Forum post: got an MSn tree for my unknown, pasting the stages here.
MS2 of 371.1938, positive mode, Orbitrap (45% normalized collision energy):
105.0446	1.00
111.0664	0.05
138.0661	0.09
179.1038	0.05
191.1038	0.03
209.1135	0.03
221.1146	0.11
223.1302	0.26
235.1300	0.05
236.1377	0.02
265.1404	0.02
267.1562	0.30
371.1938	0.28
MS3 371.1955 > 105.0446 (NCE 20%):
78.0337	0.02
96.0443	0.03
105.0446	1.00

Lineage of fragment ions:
C17H23N8O2+ -(C11H18N6O2)-> C6H5N2+
- Name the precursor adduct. [M+H]+
- Best-fit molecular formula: C17H22N8O2
- Give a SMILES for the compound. C1COCCN1c1nc(NN=Cc2ccccn2)nc(N2CCOCC2)n1
